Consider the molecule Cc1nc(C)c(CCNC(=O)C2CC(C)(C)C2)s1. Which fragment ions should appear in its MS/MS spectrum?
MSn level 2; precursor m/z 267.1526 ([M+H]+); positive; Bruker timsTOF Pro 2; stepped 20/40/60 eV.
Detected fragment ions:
# > 30 %
140.053 157.080 267.153
# 5–30 %
65.039 83.086 99.027 126.038 127.046 142.050
# ≤ 5 %
70.995 97.011 111.081 116.053 211.090
Ion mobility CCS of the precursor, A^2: 164.4
